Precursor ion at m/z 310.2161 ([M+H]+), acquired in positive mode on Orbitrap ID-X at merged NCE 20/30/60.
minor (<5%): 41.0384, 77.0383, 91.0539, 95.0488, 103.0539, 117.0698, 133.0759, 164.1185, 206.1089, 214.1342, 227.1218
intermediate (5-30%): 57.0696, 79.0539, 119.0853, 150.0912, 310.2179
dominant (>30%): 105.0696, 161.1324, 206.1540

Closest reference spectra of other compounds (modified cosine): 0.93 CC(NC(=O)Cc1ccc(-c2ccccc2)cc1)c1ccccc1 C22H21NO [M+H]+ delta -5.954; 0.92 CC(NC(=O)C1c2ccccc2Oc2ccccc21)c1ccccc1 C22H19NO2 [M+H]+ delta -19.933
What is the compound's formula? C21H27NO
Give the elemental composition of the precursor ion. C21H28NO+
Which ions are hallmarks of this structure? 91.0539 = benzyl/tropylium; 57.0696 = butyl cation
Rings/DBs: 9
Molecular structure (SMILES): CC(C)Cc1ccc(C(C)C(=O)NC(C)c2ccccc2)cc1
